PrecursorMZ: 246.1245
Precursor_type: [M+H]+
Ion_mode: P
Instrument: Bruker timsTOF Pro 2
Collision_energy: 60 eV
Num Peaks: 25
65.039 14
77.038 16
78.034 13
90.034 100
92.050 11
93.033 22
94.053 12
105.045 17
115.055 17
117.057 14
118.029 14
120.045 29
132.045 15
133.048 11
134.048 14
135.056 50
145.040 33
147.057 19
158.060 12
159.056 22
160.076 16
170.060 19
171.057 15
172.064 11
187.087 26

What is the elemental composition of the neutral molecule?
C13H15N3O2
Translate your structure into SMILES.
CNC(=O)C1CCCN1c1nc2ccccc2o1
